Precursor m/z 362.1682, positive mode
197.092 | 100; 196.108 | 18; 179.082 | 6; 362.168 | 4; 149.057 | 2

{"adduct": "[M+H]+", "candidate_formulas": "C13H27Cl2F2N5 (-0.6 ppm), C16H22F3N3O3 (-1.1 ppm), C9H22F3N9OS (-3.0 ppm); 32 CHNOPSFCl formulas within 5 ppm", "formula": "C16H22F3N3O3", "rdbe": "6", "smiles": "CC1Cc2c(C(=O)NC3CCC(O)(C(F)(F)F)CC3)n[nH]c2C(C)O1", "instrument": "Orbitrap ID-X", "collision_energy": "30% (normalized)"}
